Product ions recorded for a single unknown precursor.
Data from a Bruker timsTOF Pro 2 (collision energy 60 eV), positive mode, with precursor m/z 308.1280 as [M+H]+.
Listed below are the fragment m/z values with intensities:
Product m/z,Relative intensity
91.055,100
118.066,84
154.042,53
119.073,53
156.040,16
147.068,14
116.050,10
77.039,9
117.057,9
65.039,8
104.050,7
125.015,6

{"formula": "C14H18ClN5O", "smiles": "Cc1ccc(NC(=O)Cn2nnnc2C(C)(C)C)c(Cl)c1", "name": "2-(5-tert-butyl-1H-1,2,3,4-tetrazol-1-yl)-N-(2-chloro-4-methylphenyl)acetamide"}
